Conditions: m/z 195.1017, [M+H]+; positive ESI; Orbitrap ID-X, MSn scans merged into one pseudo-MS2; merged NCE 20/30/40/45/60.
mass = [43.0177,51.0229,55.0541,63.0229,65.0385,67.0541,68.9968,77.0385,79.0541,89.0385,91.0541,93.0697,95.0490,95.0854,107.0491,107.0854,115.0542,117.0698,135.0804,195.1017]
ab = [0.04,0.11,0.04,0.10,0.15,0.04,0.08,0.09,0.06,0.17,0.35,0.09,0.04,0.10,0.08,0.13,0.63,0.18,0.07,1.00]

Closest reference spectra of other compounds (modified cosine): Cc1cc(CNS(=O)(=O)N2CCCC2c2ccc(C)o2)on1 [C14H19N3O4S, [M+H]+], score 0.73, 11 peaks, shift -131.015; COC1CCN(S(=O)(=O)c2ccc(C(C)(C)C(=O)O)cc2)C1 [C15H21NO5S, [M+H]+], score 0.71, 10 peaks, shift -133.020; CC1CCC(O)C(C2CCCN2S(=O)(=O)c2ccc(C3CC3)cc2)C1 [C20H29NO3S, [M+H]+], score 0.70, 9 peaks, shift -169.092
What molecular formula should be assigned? C11H14O3
Any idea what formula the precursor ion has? C11H15O3+
Interpreted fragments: 117.0698 C9H9+; 115.0542 C9H7+; 107.0854 C8H11+; 93.0697 C7H9+; 91.0541 C7H7+; 89.0385 C7H5+; 65.0385 C5H5+; 63.0229 C5H3+
What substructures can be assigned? methoxy
Any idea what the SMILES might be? CCC=Cc1c(OC)cc(=O)oc1C
